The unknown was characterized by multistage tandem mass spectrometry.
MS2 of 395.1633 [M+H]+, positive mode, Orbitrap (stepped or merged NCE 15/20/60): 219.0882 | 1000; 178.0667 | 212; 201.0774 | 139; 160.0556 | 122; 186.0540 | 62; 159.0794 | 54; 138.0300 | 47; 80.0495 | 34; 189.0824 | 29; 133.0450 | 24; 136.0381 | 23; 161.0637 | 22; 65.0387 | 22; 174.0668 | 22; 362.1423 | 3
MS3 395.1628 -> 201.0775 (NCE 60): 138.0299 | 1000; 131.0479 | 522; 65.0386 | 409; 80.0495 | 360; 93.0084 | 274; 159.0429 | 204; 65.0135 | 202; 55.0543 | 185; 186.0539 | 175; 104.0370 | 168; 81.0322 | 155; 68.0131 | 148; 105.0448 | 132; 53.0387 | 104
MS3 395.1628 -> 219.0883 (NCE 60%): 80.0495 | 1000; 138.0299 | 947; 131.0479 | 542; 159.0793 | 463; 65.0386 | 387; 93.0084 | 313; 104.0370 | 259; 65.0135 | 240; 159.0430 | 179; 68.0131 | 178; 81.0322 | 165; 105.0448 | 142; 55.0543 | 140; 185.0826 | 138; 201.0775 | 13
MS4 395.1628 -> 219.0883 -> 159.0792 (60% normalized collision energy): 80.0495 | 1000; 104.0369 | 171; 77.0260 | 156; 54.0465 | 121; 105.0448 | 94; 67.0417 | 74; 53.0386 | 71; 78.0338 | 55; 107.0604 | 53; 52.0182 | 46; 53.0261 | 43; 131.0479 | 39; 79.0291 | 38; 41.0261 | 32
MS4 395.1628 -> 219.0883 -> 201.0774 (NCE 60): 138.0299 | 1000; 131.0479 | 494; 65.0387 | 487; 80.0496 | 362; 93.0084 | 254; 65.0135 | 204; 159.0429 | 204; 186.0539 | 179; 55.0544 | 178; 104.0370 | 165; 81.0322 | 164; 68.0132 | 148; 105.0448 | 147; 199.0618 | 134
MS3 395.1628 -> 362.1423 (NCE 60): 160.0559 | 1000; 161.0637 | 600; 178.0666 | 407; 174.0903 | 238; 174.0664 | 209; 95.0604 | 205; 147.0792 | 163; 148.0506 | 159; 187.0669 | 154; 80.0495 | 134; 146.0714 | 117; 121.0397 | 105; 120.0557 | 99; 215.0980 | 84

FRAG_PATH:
C20H20FN6O2+ -(C10H11FN2O)-> C10H9N4O+
C20H20FN6O2+ -(C10H9FN2)-> C10H11N4O2+ -(CH2NO2)-> C9H9N3+
C20H20FN6O2+ -(C10H9FN2)-> C10H11N4O2+ -(H2O)-> C10H9N4O+
C20H20FN6O2+ -(H3NO)-> C20H17FN5O+
From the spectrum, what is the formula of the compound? C20H19FN6O2
What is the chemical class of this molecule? Haloquinolines
Any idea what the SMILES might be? O=C(NO)c1cnc(N2CC3C(C2)C3NCc2ccc3cc(F)ccc3n2)nc1
Identity: Nanatinostat
